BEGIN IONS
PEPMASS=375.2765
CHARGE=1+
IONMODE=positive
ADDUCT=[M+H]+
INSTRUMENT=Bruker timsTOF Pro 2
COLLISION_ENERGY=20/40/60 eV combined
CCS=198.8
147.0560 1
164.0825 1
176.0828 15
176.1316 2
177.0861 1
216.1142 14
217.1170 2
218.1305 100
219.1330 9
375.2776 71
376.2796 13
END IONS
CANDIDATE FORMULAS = C21H34N4O2 (+2.8 ppm), C14H31FN10O (+6.9 ppm), C19H33F3N4 (+9.3 ppm); 18 CHNOPSFCl formulas within 10 ppm
FORMULA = C21H34N4O2
GROUPS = methoxy; urea; pyridine; pyrrolidine
SMILES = CCCC1(COC)CCCN1C(=O)NCc1cc(C)nc(N2CCCC2)c1
